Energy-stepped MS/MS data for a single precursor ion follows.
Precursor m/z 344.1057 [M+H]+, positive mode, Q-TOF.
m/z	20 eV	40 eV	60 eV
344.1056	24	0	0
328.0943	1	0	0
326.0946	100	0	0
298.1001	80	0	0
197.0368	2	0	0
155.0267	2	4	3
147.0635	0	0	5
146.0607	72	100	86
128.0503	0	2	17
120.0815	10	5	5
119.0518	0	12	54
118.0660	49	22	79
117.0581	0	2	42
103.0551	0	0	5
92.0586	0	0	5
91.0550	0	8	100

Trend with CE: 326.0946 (C19H17ClNO2+) dominant early, 91.0550 (C7H7+) dominant late.
fragments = 326.0946 C19H17ClNO2+; 298.1001 C18H17ClNO+; 146.0607 C9H8NO+; 128.0503 C9H6N+; 119.0518 C8H7O+; 118.0660 C8H8N+; 117.0581 C8H7N+; 91.0550 C7H7+
formula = C19H18ClNO3
smiles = CC(CC(=O)N1Cc2ccccc2C1)(C(=O)O)c1ccc(Cl)cc1
